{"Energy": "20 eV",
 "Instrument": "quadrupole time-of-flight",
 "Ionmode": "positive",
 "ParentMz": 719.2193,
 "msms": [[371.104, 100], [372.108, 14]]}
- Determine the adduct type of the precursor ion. [2M+Na]+
- Neutral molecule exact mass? 348.1144
- Identify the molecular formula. C17H20N2O4S
- What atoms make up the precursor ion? C34H40N4NaO8S2+
